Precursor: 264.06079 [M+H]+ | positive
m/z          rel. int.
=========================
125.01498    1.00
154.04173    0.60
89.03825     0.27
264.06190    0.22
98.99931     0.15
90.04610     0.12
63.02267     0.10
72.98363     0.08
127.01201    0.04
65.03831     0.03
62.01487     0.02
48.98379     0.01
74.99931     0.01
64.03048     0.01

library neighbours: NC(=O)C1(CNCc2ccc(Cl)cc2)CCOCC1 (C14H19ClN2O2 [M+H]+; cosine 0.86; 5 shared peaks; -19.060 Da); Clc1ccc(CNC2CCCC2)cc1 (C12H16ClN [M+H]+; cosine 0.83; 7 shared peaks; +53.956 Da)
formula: C14H14ClNS
diagnostic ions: 125.01498 = chlorobenzyl
class: Thienopyridines
smiles: Clc1ccccc1CN1CCc2sccc2C1
name: ticlopidine
instrument: Orbitrap ID-X, MSn scans merged into one pseudo-MS2
collision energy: NCE 20/30/40/60 merged
